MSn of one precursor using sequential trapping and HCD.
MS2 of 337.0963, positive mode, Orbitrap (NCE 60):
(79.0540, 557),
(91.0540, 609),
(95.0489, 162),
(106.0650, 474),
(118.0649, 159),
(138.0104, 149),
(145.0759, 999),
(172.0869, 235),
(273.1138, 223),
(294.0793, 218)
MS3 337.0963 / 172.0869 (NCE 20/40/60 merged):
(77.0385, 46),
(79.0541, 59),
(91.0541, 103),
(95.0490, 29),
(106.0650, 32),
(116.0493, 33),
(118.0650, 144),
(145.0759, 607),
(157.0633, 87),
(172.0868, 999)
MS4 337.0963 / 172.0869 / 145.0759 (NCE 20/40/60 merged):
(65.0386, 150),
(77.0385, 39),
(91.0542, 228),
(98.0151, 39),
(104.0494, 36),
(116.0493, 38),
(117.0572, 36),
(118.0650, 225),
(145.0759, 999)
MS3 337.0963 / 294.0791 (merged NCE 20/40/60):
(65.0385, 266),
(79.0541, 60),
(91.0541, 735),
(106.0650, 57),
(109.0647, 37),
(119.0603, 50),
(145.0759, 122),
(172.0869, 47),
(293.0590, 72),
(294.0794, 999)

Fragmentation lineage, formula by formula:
C17H14ClN6+, minus HN3 gives C17H13ClN3+
Question: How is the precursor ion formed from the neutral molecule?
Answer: [M+H]+
Question: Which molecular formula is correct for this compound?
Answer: C17H13ClN6
Question: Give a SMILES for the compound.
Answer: Cc1ccc(-n2nnnc2-c2cnn(-c3ccc(Cl)cc3)c2)cc1
